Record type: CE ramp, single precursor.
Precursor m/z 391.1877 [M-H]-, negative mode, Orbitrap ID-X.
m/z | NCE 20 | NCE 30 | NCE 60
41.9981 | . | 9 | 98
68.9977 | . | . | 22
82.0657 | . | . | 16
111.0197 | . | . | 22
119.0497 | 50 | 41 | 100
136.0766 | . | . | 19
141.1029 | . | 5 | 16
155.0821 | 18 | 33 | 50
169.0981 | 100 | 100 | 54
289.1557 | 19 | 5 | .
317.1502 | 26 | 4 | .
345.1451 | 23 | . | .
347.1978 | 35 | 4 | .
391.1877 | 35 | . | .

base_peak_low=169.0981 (C8H13N2O2-); base_peak_high=119.0497 (C8H7O-)
FRAGMENTS	347.1978 C19H27N2O4-; 345.1451 C18H21N2O5-; 317.1502 C17H21N2O4-; 289.1557 C16H21N2O3-; 169.0981 C8H13N2O2-; 155.0821 C7H11N2O2-; 141.1029 C7H13N2O-; 136.0766 C8H10NO-
FORMULA	C20H28N2O6
SMILES	CCOC(=O)C1OC1C(=O)NC(CC(C)C)C(=O)NCCc1ccc(O)cc1
NAME	JPM-OEt
